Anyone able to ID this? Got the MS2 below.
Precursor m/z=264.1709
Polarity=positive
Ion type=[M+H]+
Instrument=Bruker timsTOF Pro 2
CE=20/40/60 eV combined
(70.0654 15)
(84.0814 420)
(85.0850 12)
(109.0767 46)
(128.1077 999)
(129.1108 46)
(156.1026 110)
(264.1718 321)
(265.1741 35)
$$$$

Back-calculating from [M+H]+, 264.1709 - 1.0073 yields a neutral mass of 263.1636 Da.
Candidate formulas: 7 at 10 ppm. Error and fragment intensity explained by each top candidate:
C14H21N3O2 +0.9 ppm, 94%
C11H22FN3O3 -3.4 ppm, 92%
C12H26NO3P -5.3 ppm, 92%
C7H18FN9O +6.8 ppm, 88%
Note: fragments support C14H21N3O2 best. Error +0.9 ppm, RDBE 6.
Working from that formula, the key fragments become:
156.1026 C8H14NO2+, loss of C6H8N2
128.1077 C7H14NO+, loss of C7H8N2O
109.0767 C6H9N2+, loss of C8H13NO2
84.0814 C5H10N+, loss of C9H12N2O2
Cleavage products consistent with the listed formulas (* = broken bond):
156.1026 *C(=O)C1CCCN1CCCO
128.1077 *C1CCCN1CCCO
109.0767 *Nc1cccc(C)n1
84.0814 *CN1CCCC1*
All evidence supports C14H21N3O2 with the connectivity C1CCC(C(=O)Nc2cccc(C)n2)N1CCCO.
